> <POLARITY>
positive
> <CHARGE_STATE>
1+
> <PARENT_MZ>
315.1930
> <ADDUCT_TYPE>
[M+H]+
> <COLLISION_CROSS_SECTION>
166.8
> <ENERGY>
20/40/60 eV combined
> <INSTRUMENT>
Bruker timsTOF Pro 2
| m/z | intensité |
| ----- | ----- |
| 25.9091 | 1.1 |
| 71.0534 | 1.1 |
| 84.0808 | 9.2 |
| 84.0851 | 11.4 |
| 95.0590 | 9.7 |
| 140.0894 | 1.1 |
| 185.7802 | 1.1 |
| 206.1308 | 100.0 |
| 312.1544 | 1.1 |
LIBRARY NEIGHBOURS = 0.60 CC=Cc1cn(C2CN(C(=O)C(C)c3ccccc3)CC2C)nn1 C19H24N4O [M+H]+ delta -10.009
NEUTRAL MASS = 314.1855
CANDIDATE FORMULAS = C16H22N6O (+0.7 ppm), C15H26N2O5 (+4.9 ppm), C18H31ClS (+7.1 ppm); 22 CHNOPSFCl formulas within 10 ppm
FORMULA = C16H22N6O
GROUPS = amide, pyrrolidine, pyrazole
SMILES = Cn1cc(CC(=O)N2CCCC2Cn2cc(C3CC3)nn2)cn1
